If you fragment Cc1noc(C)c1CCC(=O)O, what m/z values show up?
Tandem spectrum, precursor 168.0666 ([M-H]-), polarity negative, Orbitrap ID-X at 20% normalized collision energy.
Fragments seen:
41.0029 <73> <C2HO->, 71.0498 <125>, 81.0342 <55> <C5H5O->, 82.0658 <68> <C5H8N->, 83.0134 <58>, 83.0499 <256>, 85.0291 <52>, 95.0373 <59> <C5H5NO->, 97.0655 <76>, 99.0448 <91>, 106.0659 <300> <C7H8N->, 108.0452 <79> <C6H6NO->, 109.0530 <47> <C6H7NO->, 124.0766 <160> <C7H10NO->, 127.0398 <146>, 168.0664 <1000> <C8H10NO3->
